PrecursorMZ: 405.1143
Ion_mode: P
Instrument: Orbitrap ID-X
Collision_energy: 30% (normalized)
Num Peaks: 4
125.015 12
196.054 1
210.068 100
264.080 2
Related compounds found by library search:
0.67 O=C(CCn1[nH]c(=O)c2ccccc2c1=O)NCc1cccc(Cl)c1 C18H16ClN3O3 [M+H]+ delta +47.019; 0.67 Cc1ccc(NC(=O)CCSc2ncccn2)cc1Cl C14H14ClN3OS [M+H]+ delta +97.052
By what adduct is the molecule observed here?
[M+H]+
neutral_monoisotopic_mass:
404.1074
Elemental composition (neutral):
C19H21ClN4O2S
Proposed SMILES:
O=C(CCCSc1ccc(NC(=O)C2CC2)nn1)NCc1ccccc1Cl
